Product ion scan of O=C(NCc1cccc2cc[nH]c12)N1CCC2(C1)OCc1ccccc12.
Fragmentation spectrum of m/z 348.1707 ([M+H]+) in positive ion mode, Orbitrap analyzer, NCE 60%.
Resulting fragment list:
# LOW [0-5%]
91.054 [C7H7+], 103.054 [C8H7+], 117.070 [C9H9+], 146.060 [C9H8NO+], 143.073 [C10H9N+], 174.055 [C10H8NO2+]
# MID [5-30%]
131.085 [C10H11+], 148.076 [C9H10NO+], 158.097 [C11H12N+], 129.070 [C10H9+]
# HIGH [30-100%]
130.065 [C9H8N+]
